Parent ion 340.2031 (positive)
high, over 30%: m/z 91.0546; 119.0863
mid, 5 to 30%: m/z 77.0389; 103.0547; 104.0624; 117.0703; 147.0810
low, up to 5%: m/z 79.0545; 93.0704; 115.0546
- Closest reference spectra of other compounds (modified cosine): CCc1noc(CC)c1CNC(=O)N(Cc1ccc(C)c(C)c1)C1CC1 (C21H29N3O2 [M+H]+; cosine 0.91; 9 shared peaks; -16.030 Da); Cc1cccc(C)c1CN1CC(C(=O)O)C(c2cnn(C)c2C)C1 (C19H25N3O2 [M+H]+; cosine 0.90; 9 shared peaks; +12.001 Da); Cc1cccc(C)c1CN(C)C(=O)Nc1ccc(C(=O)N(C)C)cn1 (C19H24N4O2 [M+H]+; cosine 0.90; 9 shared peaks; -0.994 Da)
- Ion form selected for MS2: [M+H]+
- Give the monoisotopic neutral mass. 339.1947
- Candidate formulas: C20H25N3O2 (+3.4 ppm), C10H23F2N9O2 (+4.6 ppm), C15H26ClN7 (+5.9 ppm); 28 CHNOPSFCl formulas within 10 ppm
- Formula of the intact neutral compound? C20H25N3O2
- Which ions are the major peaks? 147.0810 C10H11O+, 119.0863 C9H11+, 117.0703 C9H9+
- Diagnostic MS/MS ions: 77.0389 = phenyl
- Can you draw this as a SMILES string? Cc1cc(C)c(C(=O)NCc2cccc(N3CCOCC3)n2)c(C)c1
- Instrument: Bruker timsTOF Pro 2
- CE: 60 eV
- CCS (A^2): 184.7
